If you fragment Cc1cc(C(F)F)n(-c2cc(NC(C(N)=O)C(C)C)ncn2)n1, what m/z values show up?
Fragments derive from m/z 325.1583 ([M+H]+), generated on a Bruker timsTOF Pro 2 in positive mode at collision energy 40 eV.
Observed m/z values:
{"data": [[113.0514, 6.4, "C5H6FN2+"], [121.0769, 4.4], [159.0676, 6.4], [172.0875, 4.3], [199.0979, 4.1], [206.0845, 14.2], [213.1138, 5.5, "C12H13N4+"], [226.0909, 18.7, "C9H10F2N5+"], [238.0908, 11.0, "C10H10F2N5+"], [240.1252, 12.6], [260.1313, 64.5], [280.1376, 100.0, "C13H16F2N5+"]]}
